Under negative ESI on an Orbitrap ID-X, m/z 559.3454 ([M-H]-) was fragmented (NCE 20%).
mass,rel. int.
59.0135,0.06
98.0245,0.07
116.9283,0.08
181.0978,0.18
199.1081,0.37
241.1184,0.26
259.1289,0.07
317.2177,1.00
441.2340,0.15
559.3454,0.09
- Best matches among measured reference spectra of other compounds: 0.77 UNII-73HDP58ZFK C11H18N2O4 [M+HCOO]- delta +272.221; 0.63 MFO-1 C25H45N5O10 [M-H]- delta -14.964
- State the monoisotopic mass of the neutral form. 560.3534
- Formula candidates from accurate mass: C34H45FN4O2 (0.0 ppm), C25H48N6O8 (-1.2 ppm), C23H47F3N6O6 (+3.1 ppm), C30H53FO6S (-3.6 ppm), C28H49F5O5 (+4.7 ppm); 94 CHNOPSFCl formulas within 5 ppm
- Formula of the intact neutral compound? C25H48N6O8
- Which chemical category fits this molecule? Organic acids and derivatives > Carboxylic acids and derivatives > Carboxylic acid derivatives
- Metabolite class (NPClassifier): Fatty acids / Fatty amides
- Annotated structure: C(C)(=O)N(O)CCCCCNC(=O)CCC(=O)N(O)CCCCCNC(=O)CCC(=O)N(O)CCCCCN
- What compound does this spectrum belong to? deferoxamine
- Family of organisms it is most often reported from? Streptomycetaceae
